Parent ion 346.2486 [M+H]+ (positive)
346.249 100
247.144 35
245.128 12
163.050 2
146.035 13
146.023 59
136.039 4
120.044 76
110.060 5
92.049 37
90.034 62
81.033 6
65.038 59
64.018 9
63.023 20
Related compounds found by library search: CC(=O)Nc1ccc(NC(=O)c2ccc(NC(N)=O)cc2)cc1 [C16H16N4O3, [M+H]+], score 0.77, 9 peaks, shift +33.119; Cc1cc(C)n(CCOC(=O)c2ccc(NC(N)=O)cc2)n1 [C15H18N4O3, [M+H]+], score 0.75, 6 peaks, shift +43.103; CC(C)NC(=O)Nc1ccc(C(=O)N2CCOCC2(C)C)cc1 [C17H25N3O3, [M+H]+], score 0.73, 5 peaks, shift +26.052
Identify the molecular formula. C20H31N3O2
Precursor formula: C20H32N3O2+
Proposed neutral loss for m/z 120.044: C13H26N2O
Putative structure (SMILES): CCCN(CCC)C(=O)c1ccc(NC(=O)NC2CCCCC2)cc1
Instrument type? Orbitrap ID-X, MSn scans merged into one pseudo-MS2
Which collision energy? NCE 20/40/45/60 merged
